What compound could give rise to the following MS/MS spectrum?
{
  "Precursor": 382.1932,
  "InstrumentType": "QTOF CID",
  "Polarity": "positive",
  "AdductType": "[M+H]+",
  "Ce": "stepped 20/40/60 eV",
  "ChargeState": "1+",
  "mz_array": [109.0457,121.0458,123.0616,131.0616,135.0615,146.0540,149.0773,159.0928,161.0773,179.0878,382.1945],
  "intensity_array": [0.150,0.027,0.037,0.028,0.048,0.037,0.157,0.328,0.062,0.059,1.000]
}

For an [M+H]+ ion, the uncharged species has mass 382.1932 - 1.0073 = 381.1859 Da.
Elemental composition C22H24FN3O2 (+1.8 ppm, RDBE 12), picked from 63 formulas within 10 ppm.
Major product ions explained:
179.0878 C11H12FO+, loss of C11H13N3O
161.0773 C11H10F+, loss of C11H15N3O2
149.0773 C10H10F+, loss of C12H15N3O2
135.0615 C9H8F+, loss of C13H17N3O2
109.0457 C7H6F+, loss of C15H19N3O2; fluorobenzyl
Likely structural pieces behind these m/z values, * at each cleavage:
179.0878 *C1(c2cccc(F)c2)CCOCC1
The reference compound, CCn1c(CNC(=O)C2(c3cccc(F)c3)CCOCC2)nc2ccccc21, has the formula C22H24FN3O2.
